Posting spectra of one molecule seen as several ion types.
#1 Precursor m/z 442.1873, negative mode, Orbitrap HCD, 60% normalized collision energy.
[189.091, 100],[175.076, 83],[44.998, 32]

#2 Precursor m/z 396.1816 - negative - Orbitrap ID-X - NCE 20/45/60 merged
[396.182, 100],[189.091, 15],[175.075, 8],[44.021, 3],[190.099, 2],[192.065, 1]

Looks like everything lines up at 397.1891 from 442.1873 as [M+HCOO]-, 397.1889 from 396.1816 as [M-H]- neutral.
Q: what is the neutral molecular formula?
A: C23H27NO5
Q: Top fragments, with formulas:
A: from the [M+HCOO]- precursor, 175.076 C11H11O2-; 44.998 CHO2-
Q: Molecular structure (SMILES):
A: CCOC(=O)c1ccc(NC(=O)C2(c3ccc(OC)c(OC)c3)CCCC2)cc1
